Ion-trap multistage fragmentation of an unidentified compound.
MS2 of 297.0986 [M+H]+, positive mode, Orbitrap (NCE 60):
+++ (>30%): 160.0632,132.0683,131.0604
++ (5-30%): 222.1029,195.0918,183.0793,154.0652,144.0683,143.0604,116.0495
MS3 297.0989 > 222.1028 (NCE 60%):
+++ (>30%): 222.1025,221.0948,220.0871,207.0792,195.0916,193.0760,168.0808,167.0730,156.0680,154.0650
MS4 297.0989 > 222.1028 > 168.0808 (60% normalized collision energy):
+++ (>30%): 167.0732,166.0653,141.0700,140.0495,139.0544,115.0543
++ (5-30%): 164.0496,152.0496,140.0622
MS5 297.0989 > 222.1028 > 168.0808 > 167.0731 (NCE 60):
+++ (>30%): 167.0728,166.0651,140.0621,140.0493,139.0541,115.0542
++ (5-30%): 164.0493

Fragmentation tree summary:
C15H13N4O3+ -(CHNO3)-> C14H12N3+ -(C2H2N2)-> C12H10N+ -(H)-> C12H9N+
{"formula": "C15H12N4O3", "name": "3-methyl-5-nitro-2-[4-(1H-pyrazol-1-yl)phenoxy]pyridine", "smiles": "c1(-n2cccn2)ccc(Oc2ncc([N+](=O)[O-])cc2C)cc1"}
